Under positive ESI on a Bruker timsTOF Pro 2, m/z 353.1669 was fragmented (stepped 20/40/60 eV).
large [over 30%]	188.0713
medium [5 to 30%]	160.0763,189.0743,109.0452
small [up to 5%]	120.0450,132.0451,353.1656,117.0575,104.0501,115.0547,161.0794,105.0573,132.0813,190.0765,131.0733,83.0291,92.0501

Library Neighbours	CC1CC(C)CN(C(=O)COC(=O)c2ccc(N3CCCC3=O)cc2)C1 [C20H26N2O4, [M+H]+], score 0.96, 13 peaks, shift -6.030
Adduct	[M+H]+
Neutral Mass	352.1587
Candidate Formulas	C21H21FN2O2 (+2.6 ppm), C13H26ClFN6S (-4.5 ppm), C17H30Cl2O3 (+6.9 ppm); 56 CHNOPSFCl formulas within 10 ppm
Formula	C21H21FN2O2
Fragments	188.0713 C11H10NO2+; 109.0452 C7H6F+
Smiles	O=C1CCCN1c1ccc(C(=O)N(Cc2ccccc2F)C2CC2)cc1
